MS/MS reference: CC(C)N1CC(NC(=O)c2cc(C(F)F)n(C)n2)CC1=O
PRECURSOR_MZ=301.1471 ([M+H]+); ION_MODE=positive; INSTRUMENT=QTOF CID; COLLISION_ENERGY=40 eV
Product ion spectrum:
84.0451:100
126.0918:83
159.0371:38
